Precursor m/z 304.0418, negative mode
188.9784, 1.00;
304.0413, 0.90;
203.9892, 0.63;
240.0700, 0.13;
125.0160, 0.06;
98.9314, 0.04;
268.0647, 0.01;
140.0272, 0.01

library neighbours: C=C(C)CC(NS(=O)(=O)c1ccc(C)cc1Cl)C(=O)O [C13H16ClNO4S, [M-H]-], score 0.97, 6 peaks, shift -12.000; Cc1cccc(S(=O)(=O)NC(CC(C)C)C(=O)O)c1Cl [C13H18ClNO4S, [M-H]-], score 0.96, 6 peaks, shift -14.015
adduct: [M-H]-
candidate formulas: C10H10ClF2N5O2 (-0.1 ppm), C12H16ClNO4S (+0.7 ppm), C9H15Cl2F2N3O2 (-6.1 ppm), C13H11N3O4S (+6.7 ppm); 64 CHNOPSFCl formulas within 10 ppm
formula: C12H16ClNO4S
groups: carboxylic acid, sulfonamide, benzene ring, aryl chloride
smiles: c1(C)ccc(Cl)c(S(=O)(=O)NC(C(=O)O)C(C)C)c1
instrument: Bruker timsTOF Pro 2
collision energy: 20 eV
ccs: 163.9
